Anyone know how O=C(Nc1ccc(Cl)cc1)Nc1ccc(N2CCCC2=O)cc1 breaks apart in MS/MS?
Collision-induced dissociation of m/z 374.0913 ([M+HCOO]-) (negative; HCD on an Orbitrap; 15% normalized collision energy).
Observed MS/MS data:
ion 328.085: 100
ion 126.012: 46
ion 201.067: 8
ion 175.088: 7
